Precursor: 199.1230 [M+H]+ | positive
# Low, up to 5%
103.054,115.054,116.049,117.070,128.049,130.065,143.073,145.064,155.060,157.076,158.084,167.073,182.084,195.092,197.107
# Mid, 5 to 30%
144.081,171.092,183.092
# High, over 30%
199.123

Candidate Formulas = C13H14N2 (+0.1 ppm)
Formula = C13H14N2
Precursor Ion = C13H15N2+
Neutral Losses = C2H4 (ethylene) to 171.092
Rdbe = 8
Smiles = Nc1c2c(nc3ccccc13)CCCC2
Name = Tacrine
Instrument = Orbitrap ID-X
Collision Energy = merged NCE 20/60/75
